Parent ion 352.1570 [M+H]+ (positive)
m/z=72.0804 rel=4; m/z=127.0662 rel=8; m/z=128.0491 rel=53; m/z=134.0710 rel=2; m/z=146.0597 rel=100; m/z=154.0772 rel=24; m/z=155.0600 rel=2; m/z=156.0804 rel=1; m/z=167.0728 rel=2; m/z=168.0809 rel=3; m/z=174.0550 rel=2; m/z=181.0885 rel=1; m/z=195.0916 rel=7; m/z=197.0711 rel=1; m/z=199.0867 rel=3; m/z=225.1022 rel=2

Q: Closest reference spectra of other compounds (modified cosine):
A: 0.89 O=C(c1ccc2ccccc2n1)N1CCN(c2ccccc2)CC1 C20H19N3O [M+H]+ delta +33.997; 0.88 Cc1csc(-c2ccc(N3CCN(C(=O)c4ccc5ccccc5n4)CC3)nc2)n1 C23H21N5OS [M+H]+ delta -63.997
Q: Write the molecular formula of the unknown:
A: C19H18FN5O
Q: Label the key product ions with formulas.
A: 199.0867 C12H11N2O+, 195.0916 C13H11N2+, 154.0772 C7H9FN3+, 128.0491 C9H6N+, 72.0804 C4H10N+
Q: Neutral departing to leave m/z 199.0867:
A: C7H8FN3
Q: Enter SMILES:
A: Cc1ncnc(N2CCN(C(=O)c3nccc4ccccc34)CC2)c1F
Q: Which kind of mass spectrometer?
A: Orbitrap ID-X
Q: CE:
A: 60% (normalized)
